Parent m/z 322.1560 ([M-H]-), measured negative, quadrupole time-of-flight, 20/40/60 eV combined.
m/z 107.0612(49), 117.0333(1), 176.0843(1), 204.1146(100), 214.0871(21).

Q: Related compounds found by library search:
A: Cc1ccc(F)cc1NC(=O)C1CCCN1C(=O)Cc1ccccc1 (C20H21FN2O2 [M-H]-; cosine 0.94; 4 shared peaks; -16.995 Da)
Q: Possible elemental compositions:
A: C19H21N3O2 (-0.3 ppm), C17H26NO3P (-5.4 ppm), C11H22FN5O5 (+8.6 ppm); 28 CHNOPSFCl formulas within 10 ppm
Q: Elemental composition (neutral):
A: C19H21N3O2
Q: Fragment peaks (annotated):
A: 214.0871 C13H12NO2-, 204.1146 C11H14N3O-, 107.0612 C6H7N2-
Q: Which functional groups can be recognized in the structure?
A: amide, benzene ring, pyridine, pyrrolidine
Q: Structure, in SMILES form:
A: O=C(Cc1ccccc1)N1CCCC1C(=O)Nc1cc(C)ccn1
Q: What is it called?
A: N-(4-methylpyridin-2-yl)-1-(2-phenylacetyl)pyrrolidine-2-carboxamide
